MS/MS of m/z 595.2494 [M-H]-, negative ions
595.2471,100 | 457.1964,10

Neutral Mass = 596.2570
Candidate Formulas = C18H42Cl2N10O8 (+0.4 ppm), C33H36N6O3S (-0.5 ppm), C35H36F4O4 (+2.9 ppm), C31H41N4O4PS (-3.2 ppm); 287 CHNOPSFCl formulas within 5 ppm
Formula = C33H36N6O3S
Instrument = Orbitrap ID-X
Collision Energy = NCE 20
